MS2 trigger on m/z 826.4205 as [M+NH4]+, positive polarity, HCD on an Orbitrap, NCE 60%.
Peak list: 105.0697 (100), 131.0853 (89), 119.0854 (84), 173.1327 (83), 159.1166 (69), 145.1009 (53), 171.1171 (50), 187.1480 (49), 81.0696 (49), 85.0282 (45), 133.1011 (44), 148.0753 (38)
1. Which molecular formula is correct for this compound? C41H60O16
2. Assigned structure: C=C1CCC2(C(=O)OC3OC(CO)C(O)C(O)C3O)CCC3(C)C(=CCC4C5(C)CC(O)C(OC6OC(C(=O)O)C(O)C(O)C6O)C(C)(C=O)C5CCC43C)C2C1
